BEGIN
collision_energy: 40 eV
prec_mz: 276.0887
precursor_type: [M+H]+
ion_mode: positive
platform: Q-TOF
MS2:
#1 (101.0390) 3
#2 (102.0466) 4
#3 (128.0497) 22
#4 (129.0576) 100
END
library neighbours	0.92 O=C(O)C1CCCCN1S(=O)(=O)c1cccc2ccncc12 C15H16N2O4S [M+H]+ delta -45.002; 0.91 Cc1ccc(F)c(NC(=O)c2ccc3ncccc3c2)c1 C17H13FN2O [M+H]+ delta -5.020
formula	C15H9N5O
rdbe	14
groups	benzene ring; pyridine
smiles	c1ccc2c(-c3nc(-c4cnccn4)no3)ccnc2c1
